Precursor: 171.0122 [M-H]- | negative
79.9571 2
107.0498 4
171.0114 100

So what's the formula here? C7H8O3S
Top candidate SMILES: Cc1ccc(S(=O)(=O)O)cc1
Identify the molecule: P-toluenesulfonic acid
Which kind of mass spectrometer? Orbitrap ID-X
Energy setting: 20% (normalized)
